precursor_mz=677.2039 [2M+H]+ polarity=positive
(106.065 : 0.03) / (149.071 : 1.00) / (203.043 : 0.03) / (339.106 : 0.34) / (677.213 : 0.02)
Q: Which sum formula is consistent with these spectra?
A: C15H13F3N4O2
Q: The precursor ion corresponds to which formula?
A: C30H27F6N8O4+
Q: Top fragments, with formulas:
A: 339.106 C15H14F3N4O2+; 149.071 C8H9N2O+
Q: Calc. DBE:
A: 10
Q: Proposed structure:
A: NC(=O)Nc1ccc(CNC(=O)c2ccc(C(F)(F)F)cn2)cc1
Q: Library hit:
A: N-{[4-(carbamoylamino)phenyl]methyl}-5-(trifluoromethyl)pyridine-2-carboxamide
Q: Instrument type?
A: Bruker timsTOF Pro 2
Q: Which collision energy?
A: 20 eV
Q: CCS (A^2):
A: 253.6
